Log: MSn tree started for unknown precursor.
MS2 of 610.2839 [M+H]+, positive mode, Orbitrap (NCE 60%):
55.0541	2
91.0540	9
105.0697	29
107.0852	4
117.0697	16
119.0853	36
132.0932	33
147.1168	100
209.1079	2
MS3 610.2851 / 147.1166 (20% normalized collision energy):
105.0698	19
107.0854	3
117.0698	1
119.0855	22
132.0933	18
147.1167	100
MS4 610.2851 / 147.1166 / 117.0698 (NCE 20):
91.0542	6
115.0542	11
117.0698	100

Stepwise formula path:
C35H40N5O3S+, minus C24H25N5O3S gives C11H15+, minus C2H6 gives C9H9+
{"formula": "C35H39N5O3S", "smiles": "CCn1c(CCCc2ccc(-c3ccc(NS(=O)(=O)c4ccccc4)cn3)cc2)nn(Cc2ccc(C(C)(C)C)cc2)c1=O"}
